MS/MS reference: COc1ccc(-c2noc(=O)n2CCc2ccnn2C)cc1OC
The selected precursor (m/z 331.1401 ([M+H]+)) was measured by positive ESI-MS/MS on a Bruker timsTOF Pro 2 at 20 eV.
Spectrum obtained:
331.141:331 C16H19N4O4+ | 287.151:999 C15H19N4O2+ | 272.128:92 | 271.120:86 C14H15N4O2+ | 191.082:37 C10H11N2O2+
134.072:31 | 109.077:734 C6H9N2+
CCS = 180.9
